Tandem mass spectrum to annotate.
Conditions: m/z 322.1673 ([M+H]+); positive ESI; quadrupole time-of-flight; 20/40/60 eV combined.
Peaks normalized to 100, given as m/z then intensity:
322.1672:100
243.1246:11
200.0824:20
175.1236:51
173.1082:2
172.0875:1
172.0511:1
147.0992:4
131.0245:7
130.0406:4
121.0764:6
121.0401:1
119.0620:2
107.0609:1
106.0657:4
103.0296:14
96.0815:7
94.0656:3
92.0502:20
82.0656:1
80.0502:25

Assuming [M+H]+, what neutral mass results? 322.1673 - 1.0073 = 321.1600 Da.
Note: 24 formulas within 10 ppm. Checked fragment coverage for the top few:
C15H20FN5O2 -0.2 ppm, 98%
C16H24N3O2P -1.8 ppm, 92%
C18H19N5O +3.3 ppm, 97%
C15H23N5OS -7.2 ppm, 97%
Tie-break: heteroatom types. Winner C18H19N5O (+3.3 ppm, RDBE 12); runner-up C15H20FN5O2 needs more element kinds.
Diagnostic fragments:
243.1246 C13H15N4O+, loss of C5H5N
200.0824 C11H10N3O+, loss of C7H10N2
175.1236 C11H15N2+, loss of C7H5N3O
103.0296 C6H3N2+, loss of C12H17N3O
96.0815 C6H10N+, loss of C12H10N4O
92.0502 C6H6N+, loss of C12H14N4O
80.0502 C5H6N+, loss of C13H14N4O
Our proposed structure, N#Cc1ccnc(C(=O)NC2CCN(Cc3ccncc3)CC2)c1, matches the formula C18H19N5O.
